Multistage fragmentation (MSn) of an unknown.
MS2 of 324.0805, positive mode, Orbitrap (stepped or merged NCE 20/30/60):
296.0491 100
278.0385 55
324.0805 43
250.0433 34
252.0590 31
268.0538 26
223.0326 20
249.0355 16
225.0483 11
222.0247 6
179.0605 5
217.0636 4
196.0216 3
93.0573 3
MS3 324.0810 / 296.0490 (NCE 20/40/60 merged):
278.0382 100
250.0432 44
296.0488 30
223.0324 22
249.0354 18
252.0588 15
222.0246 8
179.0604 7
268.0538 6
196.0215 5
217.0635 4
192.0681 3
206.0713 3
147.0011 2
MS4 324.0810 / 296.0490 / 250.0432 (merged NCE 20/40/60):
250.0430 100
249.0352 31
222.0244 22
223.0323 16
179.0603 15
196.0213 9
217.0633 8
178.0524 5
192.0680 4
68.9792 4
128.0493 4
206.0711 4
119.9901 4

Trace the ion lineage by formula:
C17H14N3O2S+, minus C2H4 gives C15H10N3O2S+, minus CH2O2 gives C14H8N3S+
What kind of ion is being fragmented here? [M+H]+
Proposed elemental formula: C17H13N3O2S
Inferred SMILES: CCOC(=O)c1sc2nccc3c2c1N=CN3c1ccccc1
